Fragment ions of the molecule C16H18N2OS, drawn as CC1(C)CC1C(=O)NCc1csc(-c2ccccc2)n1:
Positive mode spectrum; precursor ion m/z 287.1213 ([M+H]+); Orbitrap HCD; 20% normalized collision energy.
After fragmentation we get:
69.0697 3
97.0648 97
174.0373 64
191.0638 100
231.0913 12
287.1214 68
